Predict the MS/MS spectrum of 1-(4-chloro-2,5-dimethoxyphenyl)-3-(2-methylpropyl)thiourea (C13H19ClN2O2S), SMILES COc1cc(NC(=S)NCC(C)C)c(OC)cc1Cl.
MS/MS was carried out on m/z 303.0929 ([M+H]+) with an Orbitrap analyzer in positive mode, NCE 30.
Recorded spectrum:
Mass	57.070	59.990	74.096	116.053	153.078	173.024	188.047	214.980
Relative	30	6	10	5	5	36	100	5
ion	C4H9+	CH2NS+	C4H12N+	C5H10NS+	-	C7H8ClNO2+	C8H11ClNO2+	C8H6ClNO2S+
